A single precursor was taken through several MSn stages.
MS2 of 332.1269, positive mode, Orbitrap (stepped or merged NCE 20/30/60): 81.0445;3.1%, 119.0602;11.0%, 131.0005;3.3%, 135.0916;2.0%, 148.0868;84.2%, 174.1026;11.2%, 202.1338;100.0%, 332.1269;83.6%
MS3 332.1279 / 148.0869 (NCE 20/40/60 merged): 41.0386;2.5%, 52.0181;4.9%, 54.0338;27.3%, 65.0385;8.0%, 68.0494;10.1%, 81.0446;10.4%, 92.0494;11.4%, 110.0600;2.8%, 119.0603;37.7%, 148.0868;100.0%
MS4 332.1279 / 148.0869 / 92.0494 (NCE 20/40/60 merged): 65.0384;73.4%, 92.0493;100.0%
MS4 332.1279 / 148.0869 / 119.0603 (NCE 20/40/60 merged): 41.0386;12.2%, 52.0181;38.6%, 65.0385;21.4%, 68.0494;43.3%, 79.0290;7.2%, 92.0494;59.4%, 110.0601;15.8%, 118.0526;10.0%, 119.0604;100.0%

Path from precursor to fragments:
C16H19ClN5O+, minus C8H9ClN2O gives C8H10N3+, minus C2H4N2 gives C6H6N+
C16H19ClN5O+, minus C8H9ClN2O gives C8H10N3+, minus CH3N gives C7H7N2+
How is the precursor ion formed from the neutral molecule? [M+H]+
What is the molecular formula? C16H18ClN5O
Assigned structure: Clc1cnc(OC2CCN(c3ccnc(C4CC4)n3)CC2)nc1
